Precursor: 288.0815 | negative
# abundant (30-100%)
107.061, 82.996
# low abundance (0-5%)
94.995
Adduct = [M-H]-
Candidate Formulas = C14H15N3O2S (+1.0 ppm), C22H11N (-1.3 ppm), C8H21Cl2N5S (-2.4 ppm), C13H20ClNO2S (-5.4 ppm), C11H17Cl2N5 (+9.3 ppm); 41 CHNOPSFCl formulas within 10 ppm
Formula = C14H15N3O2S
Fragments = 107.061 C6H7N2-, 94.995 C5H3S-, 82.996 C4H3S-
Smiles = Cc1ccnc(NC(=O)C(C)NC(=O)c2cccs2)c1
Name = N-(4-methylpyridin-2-yl)-2-[(thiophen-2-yl)formamido]propanamide
Instrument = Bruker timsTOF Pro 2
Collision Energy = 40 eV
Ccs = 172.4
